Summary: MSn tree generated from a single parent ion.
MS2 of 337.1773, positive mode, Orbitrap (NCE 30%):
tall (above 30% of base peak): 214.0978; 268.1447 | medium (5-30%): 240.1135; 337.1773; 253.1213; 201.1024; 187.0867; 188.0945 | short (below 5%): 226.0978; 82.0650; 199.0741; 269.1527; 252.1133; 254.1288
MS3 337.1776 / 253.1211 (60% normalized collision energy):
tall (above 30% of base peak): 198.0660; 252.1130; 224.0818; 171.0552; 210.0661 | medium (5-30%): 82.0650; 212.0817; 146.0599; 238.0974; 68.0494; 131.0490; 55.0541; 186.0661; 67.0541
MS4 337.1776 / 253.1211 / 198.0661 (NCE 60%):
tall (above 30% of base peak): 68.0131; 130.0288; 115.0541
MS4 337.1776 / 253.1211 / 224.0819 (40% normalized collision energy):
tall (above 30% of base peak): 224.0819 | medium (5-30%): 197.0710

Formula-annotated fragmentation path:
C18H21N6O+, minus C3H6N3 gives C15H15N3O+, minus C4H7 gives C11H8N3O+
C18H21N6O+, minus C3H6N3 gives C15H15N3O+, minus C2H5 gives C13H10N3O+
1. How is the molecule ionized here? [M+H]+
2. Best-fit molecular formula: C18H20N6O
3. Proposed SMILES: c1cccc(-c2ccc(N3CCC(n4ccnn4)CC3)nn2)c1OC
